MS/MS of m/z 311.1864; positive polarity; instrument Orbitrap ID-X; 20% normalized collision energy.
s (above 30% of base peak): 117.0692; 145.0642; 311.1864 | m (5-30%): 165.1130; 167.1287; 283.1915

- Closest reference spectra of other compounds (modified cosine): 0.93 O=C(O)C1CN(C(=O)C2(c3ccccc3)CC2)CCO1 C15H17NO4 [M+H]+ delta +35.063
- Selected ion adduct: [M+H]+
- Which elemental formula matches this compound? C18H22N4O
- Neutral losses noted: CO (carbon monoxide) to 283.1915
- Candidate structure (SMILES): Cc1nc(C2CCN(C(=O)C3(c4ccccc4)CC3)CC2)n[nH]1
